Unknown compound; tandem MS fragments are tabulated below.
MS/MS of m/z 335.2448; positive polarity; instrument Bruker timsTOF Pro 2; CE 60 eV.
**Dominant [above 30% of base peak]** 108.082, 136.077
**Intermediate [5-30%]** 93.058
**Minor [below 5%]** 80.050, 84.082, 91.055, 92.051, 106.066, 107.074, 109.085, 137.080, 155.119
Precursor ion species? [M+H]+
exact_mass_neutral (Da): 334.2369
Formula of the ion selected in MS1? C18H31N4O2+
Write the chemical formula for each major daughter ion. 136.077 C8H10NO+; 108.082 C7H10N+; 93.058 C6H7N+
m/z 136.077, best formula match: C8H10NO+
Precursor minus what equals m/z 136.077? C10H21N3O
Q: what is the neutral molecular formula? C18H30N4O2
Detected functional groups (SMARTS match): tertiary amine, urea, pyridine, piperidine
Inferred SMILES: CCN(CC)C1CCN(C(=O)NCc2c(C)cc(C)[nH]c2=O)CC1
